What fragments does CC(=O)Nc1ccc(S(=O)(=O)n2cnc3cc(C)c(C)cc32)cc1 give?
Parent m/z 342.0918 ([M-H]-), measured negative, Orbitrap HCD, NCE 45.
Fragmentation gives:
mz:94.029 ab:3; mz:122.024 ab:8; mz:133.053 ab:38 C8H7NO-; mz:134.024 ab:3; mz:136.040 ab:2; mz:145.076 ab:100 C9H9N2-;
mz:149.047 ab:43; mz:197.014 ab:5 C8H7NO3S-
